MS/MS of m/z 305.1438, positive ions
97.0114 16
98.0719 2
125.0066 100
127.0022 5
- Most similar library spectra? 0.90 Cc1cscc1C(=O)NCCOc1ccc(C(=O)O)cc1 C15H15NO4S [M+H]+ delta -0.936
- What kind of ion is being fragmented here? [M+H]+
- Formulas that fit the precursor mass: C15H20N4OS (+2.4 ppm), C9H23Cl2FN6 (+6.6 ppm), C8H17FN10S (+7.5 ppm), C12H24N4OS2 (-8.6 ppm); 32 CHNOPSFCl formulas within 10 ppm
- Molecular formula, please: C15H20N4OS
- Precursor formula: C15H21N4OS+
- Ring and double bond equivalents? 8
- Structural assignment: n1c(C)nn(C2CCCN(C(=O)c3sccc3C)C2)c1C
- Record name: 3-(3,5-dimethyl-1H-1,2,4-triazol-1-yl)-1-(3-methylthiophene-2-carbonyl)piperidine
- Instrument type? Bruker timsTOF Pro 2
- CE: 60 eV
- Collision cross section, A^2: 167.2
